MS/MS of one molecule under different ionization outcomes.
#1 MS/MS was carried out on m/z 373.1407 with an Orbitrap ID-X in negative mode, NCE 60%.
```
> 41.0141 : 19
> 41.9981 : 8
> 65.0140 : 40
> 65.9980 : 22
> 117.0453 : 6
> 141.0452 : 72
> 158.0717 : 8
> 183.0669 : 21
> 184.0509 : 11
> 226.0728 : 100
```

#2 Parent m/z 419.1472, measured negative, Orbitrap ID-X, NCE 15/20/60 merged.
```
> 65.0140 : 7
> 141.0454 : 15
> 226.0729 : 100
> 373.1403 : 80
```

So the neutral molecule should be 374.1480 from 373.1407 as [M-H]-, 374.1490 from 419.1472 as [M+HCOO]-.
- Formula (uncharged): C20H18N6O2
- What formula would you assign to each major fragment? from the [M-H]- precursor, 226.0728 C11H8N5O-, 183.0669 C10H7N4-, 65.9980 C3NO-, 65.0140 C3HN2-, 41.9981 CNO-
- Annotation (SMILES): NC(=O)CC(Nc1nc2c(cnn2-c2ccccc2)c(=O)[nH]1)c1ccccc1
